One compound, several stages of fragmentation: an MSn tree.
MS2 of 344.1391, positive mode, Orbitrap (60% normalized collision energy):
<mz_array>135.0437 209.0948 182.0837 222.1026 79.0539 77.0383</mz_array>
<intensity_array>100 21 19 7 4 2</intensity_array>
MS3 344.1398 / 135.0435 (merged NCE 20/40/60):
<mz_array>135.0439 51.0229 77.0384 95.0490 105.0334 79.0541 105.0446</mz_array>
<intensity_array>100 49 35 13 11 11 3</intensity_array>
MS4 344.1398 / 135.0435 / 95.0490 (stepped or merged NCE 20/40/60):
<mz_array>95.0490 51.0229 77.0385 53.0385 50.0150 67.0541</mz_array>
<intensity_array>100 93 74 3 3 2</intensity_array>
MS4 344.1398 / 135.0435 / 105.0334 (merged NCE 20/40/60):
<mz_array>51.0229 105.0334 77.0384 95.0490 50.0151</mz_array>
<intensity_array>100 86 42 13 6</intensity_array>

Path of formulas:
C21H18N3O2+, minus C13H11N3 gives C8H7O2+, minus C2O gives C6H7O+
C21H18N3O2+, minus C13H11N3 gives C8H7O2+, minus CH2O gives C7H5O+
1. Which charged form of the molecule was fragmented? [M+H]+
2. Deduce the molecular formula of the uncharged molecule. C21H17N3O2
3. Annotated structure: c1cc(NCc2ccc3c(c2)OCO3)cc(-c2nc3ccccc3[nH]2)c1
